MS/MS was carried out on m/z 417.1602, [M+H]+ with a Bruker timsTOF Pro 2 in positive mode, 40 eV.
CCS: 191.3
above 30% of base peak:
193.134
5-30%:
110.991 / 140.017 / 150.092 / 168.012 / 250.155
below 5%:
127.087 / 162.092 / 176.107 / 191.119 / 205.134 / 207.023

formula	C20H24N4O4S
smiles	COc1cccc(N2CCN(C(=O)CNC(=O)CNC(=O)c3cccs3)CC2)c1
